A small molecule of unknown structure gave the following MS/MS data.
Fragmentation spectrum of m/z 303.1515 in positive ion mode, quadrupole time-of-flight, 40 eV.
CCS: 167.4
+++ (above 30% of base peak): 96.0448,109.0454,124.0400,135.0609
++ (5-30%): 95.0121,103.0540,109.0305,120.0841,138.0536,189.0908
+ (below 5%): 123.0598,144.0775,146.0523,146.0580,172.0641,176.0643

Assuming [M+H]+, what neutral mass results? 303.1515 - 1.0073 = 302.1442 Da.
Taking C17H19FN2O2 from the 34 candidates at 10 ppm (+3.9 ppm error, RDBE 9).
Interpreting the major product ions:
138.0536 C7H8NO2+, loss of C10H12FN
135.0609 C9H8F+, loss of C8H12N2O2
124.0400 C6H6NO2+, loss of C11H14FN
109.0454 C7H6F+, loss of C10H14N2O2; fluorobenzyl
109.0305 C6H5O2+, loss of C11H15FN2
96.0448 C5H6NO+, loss of C12H14FNO
95.0121 C5H3O2+, loss of C12H17FN2
This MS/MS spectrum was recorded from NCc1cc(C(=O)N2CCCC2Cc2cccc(F)c2)co1, which has the formula C17H19FN2O2.
